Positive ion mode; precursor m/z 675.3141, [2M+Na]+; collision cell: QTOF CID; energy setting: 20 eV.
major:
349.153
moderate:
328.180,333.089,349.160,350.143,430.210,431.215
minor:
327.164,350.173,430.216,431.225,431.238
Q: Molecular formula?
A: C19H22N2O3
Q: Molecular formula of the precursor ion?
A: C38H44N4NaO6+
Q: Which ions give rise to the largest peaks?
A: 349.153 C19H22N2NaO3+
